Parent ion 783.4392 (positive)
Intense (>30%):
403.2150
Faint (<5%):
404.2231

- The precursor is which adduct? [2M+Na]+
- neutral_monoisotopic_mass: 380.2246
- Suggest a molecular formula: C19H32N4O2S
- Instrument: Bruker timsTOF Pro 2
- Energy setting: 20 eV
- Collision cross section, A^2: 275.5
